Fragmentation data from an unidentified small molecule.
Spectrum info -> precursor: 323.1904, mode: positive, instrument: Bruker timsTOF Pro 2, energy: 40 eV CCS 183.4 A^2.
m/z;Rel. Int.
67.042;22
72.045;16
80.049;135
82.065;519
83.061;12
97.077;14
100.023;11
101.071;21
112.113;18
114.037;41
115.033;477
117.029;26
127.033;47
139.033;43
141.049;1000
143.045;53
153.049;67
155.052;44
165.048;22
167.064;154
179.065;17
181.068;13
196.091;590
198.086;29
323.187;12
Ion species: [M+H]+
State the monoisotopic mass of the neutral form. 322.1827
Key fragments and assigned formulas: 196.091 C9H14N3S+, 141.049 C6H9N2S+, 82.065 C5H8N+
Peak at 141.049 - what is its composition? C6H9N2S+
Which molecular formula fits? C16H26N4OS
Connectivity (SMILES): Cc1csc(N2CCN(CC(=O)NC3CCCCC3)CC2)n1
